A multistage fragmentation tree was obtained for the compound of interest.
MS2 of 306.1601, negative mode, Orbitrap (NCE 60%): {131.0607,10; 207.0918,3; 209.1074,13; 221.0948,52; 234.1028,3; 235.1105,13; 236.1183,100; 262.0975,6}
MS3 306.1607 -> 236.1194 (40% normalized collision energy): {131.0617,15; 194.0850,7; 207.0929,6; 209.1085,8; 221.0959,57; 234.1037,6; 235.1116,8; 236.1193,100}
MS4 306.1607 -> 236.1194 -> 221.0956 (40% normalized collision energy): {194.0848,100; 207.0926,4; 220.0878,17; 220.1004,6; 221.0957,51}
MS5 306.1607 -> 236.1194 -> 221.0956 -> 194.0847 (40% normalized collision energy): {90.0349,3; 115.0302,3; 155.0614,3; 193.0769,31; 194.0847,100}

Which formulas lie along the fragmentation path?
C19H20N3O- -(C4H6O)-> C15H14N3- -(CH3)-> C14H11N3- -(CHN)-> C13H10N2-
1. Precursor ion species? [M-H]-
2. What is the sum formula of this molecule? C19H21N3O
3. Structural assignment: CCCC(=O)Nc1cc(-c2nc3ccc(C)cc3[nH]2)ccc1C
4. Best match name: N-[2-METHYL-5-(6-METHYL-1H-1,3-BENZODIAZOL-2-YL)PHENYL]BUTANAMIDE
